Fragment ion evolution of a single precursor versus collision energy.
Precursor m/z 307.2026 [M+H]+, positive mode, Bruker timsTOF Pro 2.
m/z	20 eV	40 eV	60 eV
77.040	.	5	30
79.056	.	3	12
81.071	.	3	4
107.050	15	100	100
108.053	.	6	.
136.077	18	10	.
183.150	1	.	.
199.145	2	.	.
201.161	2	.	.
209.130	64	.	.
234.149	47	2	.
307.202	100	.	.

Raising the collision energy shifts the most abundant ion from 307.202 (C17H27N2O3+) to 107.050 (C7H7O+).
Which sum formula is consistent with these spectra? C17H26N2O3. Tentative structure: CN(C)C(=O)CN(Cc1cccc(O)c1)C1CCC(O)CC1.
